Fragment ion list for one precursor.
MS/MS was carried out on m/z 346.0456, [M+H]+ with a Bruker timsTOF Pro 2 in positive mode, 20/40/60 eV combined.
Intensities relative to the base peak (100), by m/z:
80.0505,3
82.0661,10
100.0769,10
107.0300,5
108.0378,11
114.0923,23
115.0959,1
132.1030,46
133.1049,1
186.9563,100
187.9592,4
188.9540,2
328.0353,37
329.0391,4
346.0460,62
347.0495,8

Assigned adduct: [M+H]+. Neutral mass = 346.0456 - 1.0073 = 345.0383 Da.
The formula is C14H17BrFNO3 (+2.1 ppm, RDBE 6).
Given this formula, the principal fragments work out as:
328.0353 C14H16BrFNO2+, loss of water (H2O)
186.9563 C7H5BrF+, loss of C7H13NO3
132.1030 C6H14NO2+, loss of C8H4BrFO
114.0923 C6H12NO+, loss of C8H6BrFO2
108.0378 C7H5F+, loss of C7H13BrNO3
107.0300 C7H4F+, loss of C7H14BrNO3
100.0769 C5H10NO+, loss of C9H8BrFO2
82.0661 C5H8N+, loss of C9H10BrFO3
With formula C14H17BrFNO3, the structure that explains the spectrum is COC1CC(CO)N(C(=O)Cc2ccc(F)cc2Br)C1.
